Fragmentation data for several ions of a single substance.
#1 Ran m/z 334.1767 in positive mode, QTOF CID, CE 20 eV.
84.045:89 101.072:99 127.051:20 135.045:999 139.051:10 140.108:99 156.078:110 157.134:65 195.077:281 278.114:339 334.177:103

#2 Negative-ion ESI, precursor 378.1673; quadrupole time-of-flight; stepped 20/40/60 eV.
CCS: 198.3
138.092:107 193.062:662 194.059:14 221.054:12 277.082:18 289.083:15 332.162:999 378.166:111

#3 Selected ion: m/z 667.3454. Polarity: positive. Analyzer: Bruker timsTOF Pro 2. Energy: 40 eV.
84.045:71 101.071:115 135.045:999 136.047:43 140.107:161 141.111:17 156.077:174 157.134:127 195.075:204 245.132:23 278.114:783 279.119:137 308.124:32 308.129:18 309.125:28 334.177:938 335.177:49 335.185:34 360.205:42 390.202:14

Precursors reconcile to 333.1694 from 334.1767 as [M+H]+, 333.1691 from 378.1673 as [M+HCOO]-, 333.1691 from 667.3454 as [2M+H]+.
- what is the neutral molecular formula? C17H23N3O4
- Propose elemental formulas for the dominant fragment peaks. from the [M+H]+ precursor, 278.114 C13H16N3O4+, 195.077 C9H11N2O3+, 156.078 C6H10N3O2+, 140.108 C8H14NO+, 135.045 C8H7O2+
- 2D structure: CC(C)(C)N1CC(NC(=O)NCc2ccc3c(c2)OCO3)CC1=O
